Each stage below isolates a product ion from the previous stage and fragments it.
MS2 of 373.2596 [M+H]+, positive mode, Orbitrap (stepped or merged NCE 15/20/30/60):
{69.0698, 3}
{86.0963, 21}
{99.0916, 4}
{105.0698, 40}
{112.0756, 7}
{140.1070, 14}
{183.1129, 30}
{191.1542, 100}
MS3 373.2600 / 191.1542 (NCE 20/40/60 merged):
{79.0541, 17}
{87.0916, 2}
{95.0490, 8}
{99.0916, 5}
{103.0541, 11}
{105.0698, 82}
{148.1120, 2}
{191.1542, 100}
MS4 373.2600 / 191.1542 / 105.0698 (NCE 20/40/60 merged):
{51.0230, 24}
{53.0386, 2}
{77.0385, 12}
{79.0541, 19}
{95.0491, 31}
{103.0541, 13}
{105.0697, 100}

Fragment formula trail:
C21H33N4O2+, minus C9H14N2O2 gives C12H19N2+, minus C4H10N2 gives C8H9+
{"formula": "C21H32N4O2", "smiles": "O=C(CCNC(=O)N1CCN(CCc2ccccc2)CC1)N1CCCCC1"}
